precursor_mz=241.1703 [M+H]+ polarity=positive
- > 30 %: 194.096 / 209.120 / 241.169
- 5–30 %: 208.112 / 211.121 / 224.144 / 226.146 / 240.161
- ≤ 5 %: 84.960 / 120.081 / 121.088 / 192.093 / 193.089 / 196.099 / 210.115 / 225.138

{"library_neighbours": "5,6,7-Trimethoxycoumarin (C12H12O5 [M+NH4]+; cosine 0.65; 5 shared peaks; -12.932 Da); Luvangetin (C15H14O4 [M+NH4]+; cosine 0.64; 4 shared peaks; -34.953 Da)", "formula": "C16H20N2", "fragments": "240.161 C16H20N2+, 226.146 C15H18N2+, 225.138 C15H17N2+, 224.144 C16H18N+, 209.120 C15H15N+, 208.112 C15H14N+, 194.096 C14H12N+", "class": "Biphenyls and derivatives", "groups": "aniline nitrogen; benzene ring", "smiles": "Cc1cc(-c2cc(C)c(N)c(C)c2)cc(C)c1N", "name": "3,3',5,5'-Tetramethylbenzidine", "instrument": "Orbitrap ID-X", "collision_energy": "stepped or merged NCE 20/45/60"}
